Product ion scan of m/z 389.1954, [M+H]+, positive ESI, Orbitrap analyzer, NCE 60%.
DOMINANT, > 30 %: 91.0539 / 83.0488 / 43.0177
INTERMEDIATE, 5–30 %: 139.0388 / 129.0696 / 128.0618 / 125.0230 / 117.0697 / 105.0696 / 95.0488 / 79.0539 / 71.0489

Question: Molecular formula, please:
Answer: C22H28O6
Question: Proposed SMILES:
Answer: COc1cc(=O)oc(C=CC=CC=CC=CC2(C)OC(C)C(C)(O)C2O)c1C
Question: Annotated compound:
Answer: 7-desmethylcitreoviridin
Question: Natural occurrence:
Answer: Aspergillus terreus
